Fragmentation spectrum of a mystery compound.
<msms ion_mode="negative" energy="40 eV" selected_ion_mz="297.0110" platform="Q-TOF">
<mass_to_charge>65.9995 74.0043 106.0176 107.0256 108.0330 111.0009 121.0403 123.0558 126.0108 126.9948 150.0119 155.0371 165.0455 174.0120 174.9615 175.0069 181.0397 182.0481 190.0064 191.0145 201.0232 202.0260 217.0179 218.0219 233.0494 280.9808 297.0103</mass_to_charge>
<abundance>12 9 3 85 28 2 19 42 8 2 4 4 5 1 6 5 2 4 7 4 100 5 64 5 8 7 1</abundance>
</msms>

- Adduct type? [M-H]-
- Annotate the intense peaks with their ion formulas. 123.0558 C6H7N2O-; 108.0330 C5H4N2O-; 107.0256 C5H3N2O-
- Formula: C12H11ClN2O3S
- What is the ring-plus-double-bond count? 8
- What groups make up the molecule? methoxy, aniline nitrogen, sulfonamide, benzene ring, pyridine, aryl chloride
- Resolved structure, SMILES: COc1ccnc(NS(=O)(=O)c2ccc(Cl)cc2)c1
